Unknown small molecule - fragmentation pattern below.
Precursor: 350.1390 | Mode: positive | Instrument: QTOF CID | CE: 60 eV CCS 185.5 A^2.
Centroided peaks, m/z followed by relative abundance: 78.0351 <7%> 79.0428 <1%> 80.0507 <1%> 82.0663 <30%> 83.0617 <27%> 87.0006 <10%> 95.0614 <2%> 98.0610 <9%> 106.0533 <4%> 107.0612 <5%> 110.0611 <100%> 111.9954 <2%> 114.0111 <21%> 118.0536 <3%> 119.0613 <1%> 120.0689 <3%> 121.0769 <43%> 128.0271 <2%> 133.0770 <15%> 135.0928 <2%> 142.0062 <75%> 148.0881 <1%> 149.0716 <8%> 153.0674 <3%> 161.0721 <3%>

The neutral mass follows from [M+H]+ as 350.1390 - 1.0073 = 349.1317 Da.
72 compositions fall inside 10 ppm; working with C16H20ClN5O2 (+3.4 ppm; RDBE 9).
Proposed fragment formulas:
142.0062 C6H5ClNO+, loss of C10H16N4O
121.0769 C7H9N2+, loss of C9H12ClN3O2
114.0111 C5H5ClN+, loss of C11H16N4O2
110.0611 C6H8NO+, loss of C10H13ClN4O
98.0610 C5H8NO+, loss of C11H13ClN4O
83.0617 C4H7N2+, loss of C12H14ClN3O2
82.0663 C5H8N+, loss of C11H13ClN4O2
Taken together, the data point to CN1C(=O)CC(CNC(=O)c2cc(Cl)cn2C)C1c1nccn1C (C16H20ClN5O2).
